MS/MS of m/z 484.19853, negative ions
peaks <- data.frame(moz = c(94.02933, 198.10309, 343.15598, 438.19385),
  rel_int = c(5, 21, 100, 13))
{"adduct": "[M+HCOO]-", "formula": "C26H25N5O2", "fragments": "438.19385 C26H24N5O2-, 343.15598 C21H19N4O-, 198.10309 C12H12N3-, 94.02933 C5H4NO-", "neutral_losses": "CH2O2 (formic acid from the adduct) to 438.19385", "smiles": "O=C(Nc1cc(C2CC2)nn1-c1ccccc1)NC(Cn1ccccc1=O)c1ccccc1", "instrument": "Orbitrap ID-X", "collision_energy": "NCE 15"}
